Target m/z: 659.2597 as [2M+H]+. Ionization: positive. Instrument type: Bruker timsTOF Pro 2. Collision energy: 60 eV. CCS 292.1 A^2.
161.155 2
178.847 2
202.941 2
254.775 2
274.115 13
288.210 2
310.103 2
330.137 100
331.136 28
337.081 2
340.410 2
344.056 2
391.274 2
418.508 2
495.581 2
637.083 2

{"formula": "C19H15N5O"}
